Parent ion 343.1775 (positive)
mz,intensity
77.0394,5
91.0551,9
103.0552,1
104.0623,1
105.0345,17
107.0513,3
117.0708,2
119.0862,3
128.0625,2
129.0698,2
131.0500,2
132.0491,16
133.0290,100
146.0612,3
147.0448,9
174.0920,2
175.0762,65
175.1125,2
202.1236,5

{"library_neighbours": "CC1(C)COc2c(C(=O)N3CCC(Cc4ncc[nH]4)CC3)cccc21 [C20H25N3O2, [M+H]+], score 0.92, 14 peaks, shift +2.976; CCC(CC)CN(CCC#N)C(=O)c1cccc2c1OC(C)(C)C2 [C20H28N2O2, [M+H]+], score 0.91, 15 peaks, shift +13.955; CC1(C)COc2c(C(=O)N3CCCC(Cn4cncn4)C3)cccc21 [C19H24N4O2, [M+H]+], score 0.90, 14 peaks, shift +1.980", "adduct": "[M+H]+", "candidate_formulas": "C12H28Cl2N6O (+0.2 ppm), C9H24FN8O3P (+2.7 ppm), C18H22N4O3 (+3.0 ppm); 46 CHNOPSFCl formulas within 10 ppm", "formula": "C18H22N4O3", "groups": "amide, benzene ring, pyrazole", "name": "2-[(3,3-dimethyl-2,3-dihydro-1-benzofuran-7-yl)formamido]-2-methyl-3-(1H-pyrazol-1-yl)propanamide", "smiles": "CC(Cn1cccn1)(NC(=O)c1cccc2c1OCC2(C)C)C(N)=O", "instrument": "Bruker timsTOF Pro 2", "collision_energy": "60 eV", "ccs": "182.3"}
